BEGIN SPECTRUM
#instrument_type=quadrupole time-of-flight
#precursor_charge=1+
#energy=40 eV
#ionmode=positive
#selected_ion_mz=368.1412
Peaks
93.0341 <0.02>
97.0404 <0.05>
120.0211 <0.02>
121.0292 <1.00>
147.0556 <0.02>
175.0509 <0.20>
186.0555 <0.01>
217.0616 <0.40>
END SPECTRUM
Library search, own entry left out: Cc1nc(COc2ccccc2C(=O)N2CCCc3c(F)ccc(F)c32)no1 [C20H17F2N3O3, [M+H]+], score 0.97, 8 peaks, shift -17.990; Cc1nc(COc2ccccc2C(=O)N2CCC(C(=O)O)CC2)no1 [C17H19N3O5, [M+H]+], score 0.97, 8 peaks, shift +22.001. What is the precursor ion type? [M+H]+. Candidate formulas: C20H18FN3O3 (+1.9 ppm), C18H23FNO4P (-2.6 ppm), C20H21ClF3N (+6.7 ppm), C17H22FN3O3S (-7.3 ppm); 91 CHNOPSFCl formulas within 10 ppm. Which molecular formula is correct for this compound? C20H18FN3O3. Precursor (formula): C20H19FN3O3+. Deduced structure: Cc1nc(COc2ccccc2C(=O)N2CCCc3ccc(F)cc32)no1.
